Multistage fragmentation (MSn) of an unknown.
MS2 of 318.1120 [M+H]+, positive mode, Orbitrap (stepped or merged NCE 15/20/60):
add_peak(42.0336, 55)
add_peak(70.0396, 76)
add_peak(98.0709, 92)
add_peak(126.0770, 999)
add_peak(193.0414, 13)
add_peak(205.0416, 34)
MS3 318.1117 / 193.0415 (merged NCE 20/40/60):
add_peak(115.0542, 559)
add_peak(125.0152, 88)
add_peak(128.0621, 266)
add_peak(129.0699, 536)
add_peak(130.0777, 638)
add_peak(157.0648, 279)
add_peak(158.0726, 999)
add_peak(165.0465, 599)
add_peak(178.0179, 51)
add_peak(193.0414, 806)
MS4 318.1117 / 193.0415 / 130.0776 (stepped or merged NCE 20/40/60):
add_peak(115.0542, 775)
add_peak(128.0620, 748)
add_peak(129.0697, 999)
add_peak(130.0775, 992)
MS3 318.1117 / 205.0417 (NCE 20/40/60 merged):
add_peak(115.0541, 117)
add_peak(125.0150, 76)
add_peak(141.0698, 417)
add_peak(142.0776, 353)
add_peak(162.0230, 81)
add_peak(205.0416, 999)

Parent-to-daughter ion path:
C15H17ClN5O+, minus C4H7N5 gives C11H10ClO+, minus CClO gives C10H10+
C15H17ClN5O+, minus C3H7N5 gives C12H10ClO+
- State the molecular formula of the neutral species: C15H16ClN5O
- Canonical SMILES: CCn1nnc(NCc2ccc(-c3cccc(Cl)c3C)o2)n1
